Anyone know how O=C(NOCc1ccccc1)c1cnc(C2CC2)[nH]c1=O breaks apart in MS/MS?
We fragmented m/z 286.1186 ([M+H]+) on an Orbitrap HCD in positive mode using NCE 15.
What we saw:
91.0540 -- 1.00 | 106.0649 -- 0.16 | 163.0501 -- 0.07 | 181.0607 -- 0.88 | 286.1187 -- 0.26
